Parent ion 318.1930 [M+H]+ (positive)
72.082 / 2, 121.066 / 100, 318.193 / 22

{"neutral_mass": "317.1852", "formula": "C16H23N5O2", "fragments": "121.066 C8H9O+", "diagnostic_ions": "121.066 = methoxybenzyl", "rdbe": "8", "groups": "methoxy; tertiary amine; urea; benzene ring; pyrazole", "name": "3-{1-[2-(dimethylamino)ethyl]-1H-pyrazol-3-yl}-1-[(4-methoxyphenyl)methyl]urea", "smiles": "COc1ccc(CNC(=O)Nc2ccn(CCN(C)C)n2)cc1", "instrument": "Bruker timsTOF Pro 2", "collision_energy": "20 eV", "ccs": "178.9"}
